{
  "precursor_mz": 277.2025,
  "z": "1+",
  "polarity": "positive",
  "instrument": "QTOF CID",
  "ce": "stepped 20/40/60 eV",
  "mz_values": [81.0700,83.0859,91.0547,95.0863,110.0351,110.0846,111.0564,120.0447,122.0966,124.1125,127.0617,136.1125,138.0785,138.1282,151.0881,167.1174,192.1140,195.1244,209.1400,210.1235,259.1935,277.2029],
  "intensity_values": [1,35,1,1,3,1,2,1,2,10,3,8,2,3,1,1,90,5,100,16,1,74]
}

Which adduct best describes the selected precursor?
[M+H-CH3OH]+
Annotate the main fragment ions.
209.1400 C10H17N4O+, 192.1140 C10H14N3O+, 83.0859 C6H11+
Which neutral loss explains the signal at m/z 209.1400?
C5H8
State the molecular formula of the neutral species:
C16H28N4O2
Give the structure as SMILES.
CCC(C)(CNC(=O)c1nnn(CC2CCCC2)c1C)OC
